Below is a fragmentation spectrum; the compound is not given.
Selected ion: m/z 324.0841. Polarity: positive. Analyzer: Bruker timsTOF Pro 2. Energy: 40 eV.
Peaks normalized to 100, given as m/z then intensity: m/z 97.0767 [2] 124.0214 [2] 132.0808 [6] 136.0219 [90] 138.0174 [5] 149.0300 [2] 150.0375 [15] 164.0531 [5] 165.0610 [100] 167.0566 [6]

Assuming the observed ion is [M+H]+, M is 324.0841 - 1.0073 = 323.0768 Da.
Elemental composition C14H17N3O2S2 (+1.9 ppm, RDBE 8), picked from 68 formulas within 10 ppm.
Main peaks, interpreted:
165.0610 C9H11NS+, loss of C5H7N2O2S
164.0531 C9H10NS+, loss of C5H8N2O2S
150.0375 C8H8NS+, loss of C6H10N2O2S
136.0219 C7H6NS+, loss of C7H12N2O2S
132.0808 C9H10N+, loss of C5H8N2O2S2
Fragmentation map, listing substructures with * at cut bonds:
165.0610 *N1CC(C)Sc2ccccc21
164.0531 *N1CC(C)Sc2ccccc21
150.0375 *C1CN(*)c2ccccc2S1
Solution: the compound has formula C14H17N3O2S2 and SMILES Cc1nc(S(=O)(=O)N2CC(C)Sc3ccccc32)cn1C.
